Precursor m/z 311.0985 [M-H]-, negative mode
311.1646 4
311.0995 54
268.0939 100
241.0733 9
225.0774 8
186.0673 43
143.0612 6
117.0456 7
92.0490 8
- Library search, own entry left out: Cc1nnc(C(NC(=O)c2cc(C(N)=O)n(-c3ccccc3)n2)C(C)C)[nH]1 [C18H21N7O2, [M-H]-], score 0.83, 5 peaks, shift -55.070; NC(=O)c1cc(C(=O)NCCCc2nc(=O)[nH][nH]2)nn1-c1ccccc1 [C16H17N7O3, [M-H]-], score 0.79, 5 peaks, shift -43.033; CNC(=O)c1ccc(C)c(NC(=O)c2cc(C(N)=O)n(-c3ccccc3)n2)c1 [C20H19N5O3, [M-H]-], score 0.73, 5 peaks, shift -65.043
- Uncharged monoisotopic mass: 312.1083
- What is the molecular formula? C13H12N8O2
- Which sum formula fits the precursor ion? C13H11N8O2-
- Structural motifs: amide, benzene ring, pyrazole
- Best-matching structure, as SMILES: n1nnc(CNC(=O)c2cc(C(N)=O)n(-c3ccccc3)n2)[nH]1
- Compound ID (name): 1-phenyl-N3-[(1H-1,2,3,4-tetrazol-5-yl)methyl]-1H-pyrazole-3,5-dicarboxamide
- MS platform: Bruker timsTOF Pro 2
- Collision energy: 20/40/60 eV combined
- Collision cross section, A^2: 194.2
